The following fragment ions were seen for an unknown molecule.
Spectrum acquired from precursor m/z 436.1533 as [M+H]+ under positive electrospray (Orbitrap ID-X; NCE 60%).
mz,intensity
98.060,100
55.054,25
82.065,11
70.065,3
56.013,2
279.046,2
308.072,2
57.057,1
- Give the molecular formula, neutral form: C20H25N3O6S
- Groups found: ester; amide; sulfonamide; benzene ring; piperidine; pyrrolidine
- Give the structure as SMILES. N1(C(=O)c2noc3ccc(S(=O)(=O)N4CCC(C(=O)OCC)CC4)cc23)CCCC1
- So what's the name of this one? ETHYL 1-{[3-(PYRROLIDINE-1-CARBONYL)-1,2-BENZOXAZOL-5-YL]SULFONYL}PIPERIDINE-4-CARBOXYLATE
